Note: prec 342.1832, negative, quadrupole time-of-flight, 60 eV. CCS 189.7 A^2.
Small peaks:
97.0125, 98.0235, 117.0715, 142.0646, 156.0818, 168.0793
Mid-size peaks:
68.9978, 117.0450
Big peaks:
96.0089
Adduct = [M-H]-
Formula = C19H25N3O3
Smiles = CCc1cc(CNC(=O)N(CCO)C2CCCc3ccccc32)on1
Name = 3-[(3-ethyl-1,2-oxazol-5-yl)methyl]-1-(2-hydroxyethyl)-1-(1,2,3,4-tetrahydronaphthalen-1-yl)urea
